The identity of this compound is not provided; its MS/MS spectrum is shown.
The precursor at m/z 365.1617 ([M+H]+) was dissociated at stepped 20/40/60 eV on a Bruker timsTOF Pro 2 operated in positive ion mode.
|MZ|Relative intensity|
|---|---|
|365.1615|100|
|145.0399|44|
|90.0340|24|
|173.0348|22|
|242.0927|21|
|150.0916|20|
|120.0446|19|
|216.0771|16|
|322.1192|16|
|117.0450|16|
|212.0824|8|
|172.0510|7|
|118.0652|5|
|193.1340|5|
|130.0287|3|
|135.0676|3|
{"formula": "C20H20N4O3", "smiles": "COc1ccccc1N1CCN(C(=O)c2n[nH]c(=O)c3ccccc23)CC1"}
